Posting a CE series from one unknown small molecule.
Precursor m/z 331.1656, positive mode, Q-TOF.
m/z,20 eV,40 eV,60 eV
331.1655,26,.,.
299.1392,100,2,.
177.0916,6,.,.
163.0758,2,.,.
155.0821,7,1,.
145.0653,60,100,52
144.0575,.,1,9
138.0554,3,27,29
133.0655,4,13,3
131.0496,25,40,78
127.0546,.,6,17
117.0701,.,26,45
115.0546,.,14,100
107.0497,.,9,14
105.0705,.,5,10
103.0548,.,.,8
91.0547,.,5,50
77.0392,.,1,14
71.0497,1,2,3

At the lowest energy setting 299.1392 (C17H19N2O3+) is the base peak; at the highest, 115.0546 (C9H7+) is.
adduct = [M+H]+
fragments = 299.1392 C17H19N2O3+; 145.0653 C10H9O+; 138.0554 C7H8NO2+; 133.0655 C9H9O+; 131.0496 C9H7O+; 127.0546 C10H7+; 117.0701 C9H9+; 115.0546 C9H7+
formula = C18H22N2O4
smiles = CCCc1cc(C(=O)NC2(COC)COc3ccccc3C2)no1
name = N-[3-(methoxymethyl)-3,4-dihydro-2H-1-benzopyran-3-yl]-5-propyl-1,2-oxazole-3-carboxamide
